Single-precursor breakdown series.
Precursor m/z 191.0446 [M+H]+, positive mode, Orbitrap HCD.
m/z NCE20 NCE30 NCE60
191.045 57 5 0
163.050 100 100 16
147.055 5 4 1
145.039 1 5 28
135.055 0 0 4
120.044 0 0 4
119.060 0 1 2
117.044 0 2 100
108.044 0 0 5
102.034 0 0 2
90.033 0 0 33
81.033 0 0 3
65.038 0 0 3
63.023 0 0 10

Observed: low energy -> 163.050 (C8H7N2O2+) base peak; high energy -> 117.044 (C7H5N2+) base peak.
1. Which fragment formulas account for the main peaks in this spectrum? 163.050 C8H7N2O2+; 145.039 C8H5N2O+; 117.044 C7H5N2+
2. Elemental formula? C9H6N2O3
3. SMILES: c1cc2c(=O)[nH]ccc2nc1C(=O)O
